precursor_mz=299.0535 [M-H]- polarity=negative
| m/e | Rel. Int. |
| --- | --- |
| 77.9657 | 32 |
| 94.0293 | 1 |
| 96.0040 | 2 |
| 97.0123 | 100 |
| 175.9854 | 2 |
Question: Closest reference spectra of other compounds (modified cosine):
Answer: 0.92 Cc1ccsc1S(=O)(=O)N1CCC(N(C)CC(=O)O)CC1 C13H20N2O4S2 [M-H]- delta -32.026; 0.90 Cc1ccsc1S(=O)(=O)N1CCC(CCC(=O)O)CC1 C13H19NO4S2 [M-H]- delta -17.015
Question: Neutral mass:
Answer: 300.0602
Question: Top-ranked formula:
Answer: C12H16N2O3S2
Question: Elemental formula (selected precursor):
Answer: C12H15N2O3S2-
Question: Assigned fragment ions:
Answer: 97.0123 C5H5S-, 77.9657 NO2S-
Question: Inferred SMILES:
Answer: Cc1ccc(S(=O)(=O)NCCc2c(C)noc2C)s1
Question: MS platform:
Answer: Bruker timsTOF Pro 2
Question: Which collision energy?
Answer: 60 eV
Question: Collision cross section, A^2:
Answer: 167.4
